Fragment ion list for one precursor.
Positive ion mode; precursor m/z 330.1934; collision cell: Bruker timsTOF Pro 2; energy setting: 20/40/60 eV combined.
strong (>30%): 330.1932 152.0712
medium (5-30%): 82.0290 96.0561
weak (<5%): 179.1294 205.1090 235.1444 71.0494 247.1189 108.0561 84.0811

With [M+H]+ as the ion type, we get M = 330.1934 - 1.0073 = 329.1861.
Elemental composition C17H23N5O2 (+2.9 ppm, RDBE 9), picked from 25 formulas within 10 ppm.
Annotated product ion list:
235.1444 C13H19N2O2+, loss of C4H5N3
205.1090 C10H13N4O+, loss of C7H11NO
179.1294 C9H15N4+, loss of C8H9NO2
152.0712 C8H10NO2+, loss of C9H14N4
96.0561 C4H6N3+, loss of C13H18N2O2
82.0290 C4H4NO+, loss of C13H20N4O
Each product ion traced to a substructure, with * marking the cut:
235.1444 *C1CCN(C(=O)c2c(C)noc2C(C)C)CC1
205.1090 *C(=O)N1CCC(Nc2cccnn2)CC1
179.1294 *N1CCC(Nc2cccnn2)CC1
152.0712 *C(=O)c1c(C)noc1C(C)C
Answer: N-{1-[3-methyl-5-(propan-2-yl)-1,2-oxazole-4-carbonyl]piperidin-4-yl}pyridazin-3-amine; C17H23N5O2; Cc1noc(C(C)C)c1C(=O)N1CCC(Nc2cccnn2)CC1
